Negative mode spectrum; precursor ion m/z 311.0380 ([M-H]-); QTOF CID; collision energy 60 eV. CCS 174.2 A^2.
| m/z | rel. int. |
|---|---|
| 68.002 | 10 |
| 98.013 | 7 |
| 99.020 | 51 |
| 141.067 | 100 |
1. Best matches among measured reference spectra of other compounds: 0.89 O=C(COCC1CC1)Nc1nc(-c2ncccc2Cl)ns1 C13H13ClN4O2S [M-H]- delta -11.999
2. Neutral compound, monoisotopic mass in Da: 312.0448
3. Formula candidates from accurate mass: C12H13ClN4O2S (+1.6 ppm), C8H11F3N6S2 (+4.5 ppm), C14H13FO5S (-4.8 ppm), C9H17ClN4O2S2 (-9.2 ppm), C8H15ClF2O8 (+9.4 ppm); 82 CHNOPSFCl formulas within 10 ppm
4. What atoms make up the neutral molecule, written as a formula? C12H13ClN4O2S
5. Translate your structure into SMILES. CC(C)OCC(=O)Nc1nc(-c2ncccc2Cl)ns1
